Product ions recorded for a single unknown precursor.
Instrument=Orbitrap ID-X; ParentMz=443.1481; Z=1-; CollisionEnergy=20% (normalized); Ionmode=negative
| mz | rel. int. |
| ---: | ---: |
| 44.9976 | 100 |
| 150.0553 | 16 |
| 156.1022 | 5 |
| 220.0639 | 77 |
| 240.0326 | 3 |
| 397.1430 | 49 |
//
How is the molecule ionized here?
[M+HCOO]-
Exact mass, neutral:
398.1512
What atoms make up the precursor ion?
C19H27N2O8S-
Exercise: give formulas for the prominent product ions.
397.1430 C18H25N2O6S-; 220.0639 C8H14NO4S-; 44.9976 CHO2-
Peak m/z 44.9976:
CHO2-
Characteristic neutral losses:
CH2O2 (formic acid from the adduct) to 397.1430
Best-fit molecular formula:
C18H26N2O6S
Rings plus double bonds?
7
Which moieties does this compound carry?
ester; amide; methoxy; sulfonamide; benzene ring; piperidine
Translate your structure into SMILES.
CCOC(=O)C1CCN(S(=O)(=O)CCNC(=O)c2ccc(OC)cc2)CC1
